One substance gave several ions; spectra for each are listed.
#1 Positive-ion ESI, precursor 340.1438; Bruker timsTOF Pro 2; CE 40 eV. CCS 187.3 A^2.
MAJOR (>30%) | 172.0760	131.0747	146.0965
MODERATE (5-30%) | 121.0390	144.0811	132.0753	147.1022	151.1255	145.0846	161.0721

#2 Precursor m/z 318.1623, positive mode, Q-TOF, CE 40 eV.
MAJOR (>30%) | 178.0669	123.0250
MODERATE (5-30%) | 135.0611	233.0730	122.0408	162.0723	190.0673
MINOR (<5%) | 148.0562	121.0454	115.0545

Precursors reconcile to 317.1546 from 340.1438 as [M+Na]+, 317.1550 from 318.1623 as [M+H]+.
FORMULA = C17H20FN3O2
FRAGMENTS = from the [M+H]+ precursor, 233.0730 C12H10FN2O2+; 190.0673 C11H9FNO+; 178.0669 C10H9FNO+; 162.0723 C10H9FN+; 148.0562 C9H7FN+
SMILES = c1cc(F)ccc1-c1nc(CCNC(=O)NC2CCCC2)co1
